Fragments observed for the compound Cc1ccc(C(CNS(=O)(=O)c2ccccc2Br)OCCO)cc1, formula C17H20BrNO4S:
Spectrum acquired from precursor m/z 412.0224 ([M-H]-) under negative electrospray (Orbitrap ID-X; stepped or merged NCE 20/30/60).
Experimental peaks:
Major: 78.918	233.922. Moderate: 77.965	412.020. Minor: 63.962	118.029	169.960.
